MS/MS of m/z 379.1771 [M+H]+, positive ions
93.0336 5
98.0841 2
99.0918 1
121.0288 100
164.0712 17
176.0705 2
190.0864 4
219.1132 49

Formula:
C21H22N4O3
Annotate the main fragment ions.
219.1132 C12H15N2O2+; 190.0864 C11H12NO2+; 164.0712 C9H10NO2+; 121.0288 C7H5O2+; 93.0336 C6H5O+
Total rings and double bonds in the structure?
13
Anyone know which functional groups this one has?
amide, phenol, tertiary amine, benzene ring, piperazine
Assigned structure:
Cc1ccccc1-c1nnc(CN2CCN(C(=O)c3cccc(O)c3)CC2)o1
MS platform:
Bruker timsTOF Pro 2
Which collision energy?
40 eV
Collision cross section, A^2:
199.6
